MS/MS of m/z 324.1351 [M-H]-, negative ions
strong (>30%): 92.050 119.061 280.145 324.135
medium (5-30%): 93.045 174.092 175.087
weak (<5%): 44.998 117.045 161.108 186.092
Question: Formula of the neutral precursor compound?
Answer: C18H19N3O3
Question: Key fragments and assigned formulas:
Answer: 280.145 C17H18N3O-; 119.061 C7H7N2-; 92.050 C6H6N-
Question: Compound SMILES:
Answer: O=C(O)c1cccc(N2CCCC(C(=O)Nc3ccccc3)C2)n1
Question: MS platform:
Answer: Orbitrap ID-X
Question: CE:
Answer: merged NCE 20/30/60
